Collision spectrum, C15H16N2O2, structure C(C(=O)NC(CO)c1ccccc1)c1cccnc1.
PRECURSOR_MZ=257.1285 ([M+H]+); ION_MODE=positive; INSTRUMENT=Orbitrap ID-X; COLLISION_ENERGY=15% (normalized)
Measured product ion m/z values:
121.0647	3
137.0708	15
257.1282	100
